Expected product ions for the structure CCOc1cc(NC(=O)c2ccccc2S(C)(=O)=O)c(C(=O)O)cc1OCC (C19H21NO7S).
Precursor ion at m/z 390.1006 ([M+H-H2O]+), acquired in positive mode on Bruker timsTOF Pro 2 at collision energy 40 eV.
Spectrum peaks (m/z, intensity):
m/z 151.0222 intensiteit 13
m/z 180.0652 intensiteit 8
m/z 183.0117 intensiteit 100
m/z 254.0443 intensiteit 7
m/z 255.0522 intensiteit 11
m/z 283.0831 intensiteit 8
m/z 316.0278 intensiteit 8
m/z 334.0397 intensiteit 17
m/z 344.0588 intensiteit 10
m/z 346.0381 intensiteit 11
m/z 362.0690 intensiteit 33
m/z 390.0995 intensiteit 24
